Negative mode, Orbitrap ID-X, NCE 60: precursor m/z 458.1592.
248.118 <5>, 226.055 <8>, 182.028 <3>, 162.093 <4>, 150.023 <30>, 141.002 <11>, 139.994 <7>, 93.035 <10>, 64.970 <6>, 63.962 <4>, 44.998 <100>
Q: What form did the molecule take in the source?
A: [M+HCOO]-
Q: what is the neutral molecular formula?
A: C18H27N3O6S
Q: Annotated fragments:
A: 226.055 C10H12NO3S-, 150.023 C4H8NO3S-, 141.002 C6H5O2S-, 139.994 C6H4O2S-, 64.970 HO2S-
Q: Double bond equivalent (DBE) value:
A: 7
Q: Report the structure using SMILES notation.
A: COc1ccc(S(=O)(=O)N2CCOCC2)cc1C(=O)NCCN1CCOCC1
